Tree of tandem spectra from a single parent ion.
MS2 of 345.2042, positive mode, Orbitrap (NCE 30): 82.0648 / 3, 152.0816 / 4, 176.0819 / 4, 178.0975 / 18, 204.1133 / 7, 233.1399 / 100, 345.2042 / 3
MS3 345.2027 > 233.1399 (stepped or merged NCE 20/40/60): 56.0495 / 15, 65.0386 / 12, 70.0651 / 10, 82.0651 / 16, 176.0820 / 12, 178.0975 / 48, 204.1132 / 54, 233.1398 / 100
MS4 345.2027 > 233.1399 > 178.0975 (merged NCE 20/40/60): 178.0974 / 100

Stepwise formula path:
C17H25N6O2+ -(C5H8N2O)-> C12H17N4O+ -(C3H5N)-> C9H12N3O+
Ionized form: [M+H]+
Deduce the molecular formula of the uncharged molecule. C17H24N6O2
Structure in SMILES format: CC(C)c1noc(CN2CCN(c3nc(C4CC4)cc(=O)[nH]3)CC2)n1
